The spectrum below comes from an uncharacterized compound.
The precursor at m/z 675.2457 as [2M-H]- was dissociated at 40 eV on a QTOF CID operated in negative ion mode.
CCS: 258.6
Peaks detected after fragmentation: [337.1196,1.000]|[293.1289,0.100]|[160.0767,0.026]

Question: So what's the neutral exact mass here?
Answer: 338.1267
Question: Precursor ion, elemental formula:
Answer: C38H35N4O8-
Question: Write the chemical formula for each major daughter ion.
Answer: 337.1196 C19H17N2O4-, 293.1289 C18H17N2O2-
Question: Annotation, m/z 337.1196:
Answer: C19H17N2O4-
Question: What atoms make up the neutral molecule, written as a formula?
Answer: C19H18N2O4
Question: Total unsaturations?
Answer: 12
Question: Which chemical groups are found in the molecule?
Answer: carboxylic acid; amide; lactam; benzene ring
Question: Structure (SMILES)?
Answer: c1cccc2c1N(C)C(=O)CC2C(=O)NCc1cccc(C(=O)O)c1
Question: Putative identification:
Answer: 3-{[(1-methyl-2-oxo-1,2,3,4-tetrahydroquinolin-4-yl)formamido]methyl}benzoic acid
